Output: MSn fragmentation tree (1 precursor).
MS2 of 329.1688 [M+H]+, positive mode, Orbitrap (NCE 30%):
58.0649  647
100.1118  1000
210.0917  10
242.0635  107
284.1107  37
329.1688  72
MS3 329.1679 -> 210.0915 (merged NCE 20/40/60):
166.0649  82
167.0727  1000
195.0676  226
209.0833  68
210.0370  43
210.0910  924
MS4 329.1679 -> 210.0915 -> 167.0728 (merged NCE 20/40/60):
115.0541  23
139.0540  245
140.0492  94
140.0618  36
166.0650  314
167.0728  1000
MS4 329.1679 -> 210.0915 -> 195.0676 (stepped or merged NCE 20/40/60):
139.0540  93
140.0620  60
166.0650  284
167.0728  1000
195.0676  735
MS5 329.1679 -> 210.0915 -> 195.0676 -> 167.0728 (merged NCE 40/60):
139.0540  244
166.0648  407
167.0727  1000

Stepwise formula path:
C19H25N2OS+ -(C5H13NS)-> C14H12NO+ -(C2H3O)-> C12H9N+
C19H25N2OS+ -(C5H13NS)-> C14H12NO+ -(CH3)-> C13H9NO+ -(CO)-> C12H9N+
Molecular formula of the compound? C19H24N2OS. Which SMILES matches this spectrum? c1cc2c(cc1OC)N(CC(C)CN(C)C)c1ccccc1S2. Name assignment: Levomepromazine.
